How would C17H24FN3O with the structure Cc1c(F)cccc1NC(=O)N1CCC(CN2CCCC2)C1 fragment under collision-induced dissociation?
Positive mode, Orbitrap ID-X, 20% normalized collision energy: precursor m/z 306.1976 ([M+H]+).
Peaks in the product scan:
over 30%: 181.1335 [C10H17N2O+], 306.1975 [C17H25FN3O+] | 5 to 30%: 84.0807 [C5H10N+], 155.1541 [C9H19N2+]
